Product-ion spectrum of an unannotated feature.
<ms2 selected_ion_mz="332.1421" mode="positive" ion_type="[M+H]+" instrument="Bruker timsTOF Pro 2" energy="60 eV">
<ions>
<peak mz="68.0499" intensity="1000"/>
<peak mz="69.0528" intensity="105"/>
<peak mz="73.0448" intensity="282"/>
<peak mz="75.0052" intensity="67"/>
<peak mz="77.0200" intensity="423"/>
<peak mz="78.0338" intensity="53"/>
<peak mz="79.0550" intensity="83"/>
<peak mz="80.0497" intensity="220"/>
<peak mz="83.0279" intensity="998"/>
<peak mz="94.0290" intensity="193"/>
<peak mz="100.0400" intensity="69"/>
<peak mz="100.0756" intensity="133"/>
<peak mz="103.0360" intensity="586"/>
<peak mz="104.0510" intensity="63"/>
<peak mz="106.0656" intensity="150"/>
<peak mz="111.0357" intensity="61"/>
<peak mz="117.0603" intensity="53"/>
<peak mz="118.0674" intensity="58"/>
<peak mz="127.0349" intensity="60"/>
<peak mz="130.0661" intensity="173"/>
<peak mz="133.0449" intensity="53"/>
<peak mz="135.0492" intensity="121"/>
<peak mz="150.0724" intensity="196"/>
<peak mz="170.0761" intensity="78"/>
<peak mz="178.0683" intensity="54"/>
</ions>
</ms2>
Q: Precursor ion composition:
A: C14H20F2N3O4+
Q: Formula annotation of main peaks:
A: 150.0724 C6H10F2NO+; 103.0360 C5H5F2+; 94.0290 C5H4NO+; 83.0279 C5H4F+; 80.0497 C5H6N+; 77.0200 C3H3F2+; 73.0448 C4H6F+; 68.0499 C4H6N+
Q: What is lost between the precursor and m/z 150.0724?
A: C8H10N2O3
Q: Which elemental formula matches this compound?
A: C14H19F2N3O4
Q: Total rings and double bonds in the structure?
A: 6
Q: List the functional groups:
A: amide, alcohol, methoxy, pyrrolidine
Q: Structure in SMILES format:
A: COC1CC(c2nc(C)no2)N(C(=O)C(F)(F)C2(O)CCC2)C1
